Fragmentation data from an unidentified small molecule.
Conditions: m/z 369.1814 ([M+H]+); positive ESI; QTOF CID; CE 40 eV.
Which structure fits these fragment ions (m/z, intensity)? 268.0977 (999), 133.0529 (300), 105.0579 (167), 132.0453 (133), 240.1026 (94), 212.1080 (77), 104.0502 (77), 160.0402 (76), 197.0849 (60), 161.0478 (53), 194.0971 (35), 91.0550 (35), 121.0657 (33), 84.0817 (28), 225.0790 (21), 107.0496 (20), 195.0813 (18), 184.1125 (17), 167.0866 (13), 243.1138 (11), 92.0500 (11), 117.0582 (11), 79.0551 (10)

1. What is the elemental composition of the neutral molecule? C21H24N2O4
2. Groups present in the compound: amide; alcohol; benzene ring; piperidine
3. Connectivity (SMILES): Cc1cccc(OCC(=O)Nc2cccc(C(=O)N3CCCC(O)C3)c2)c1
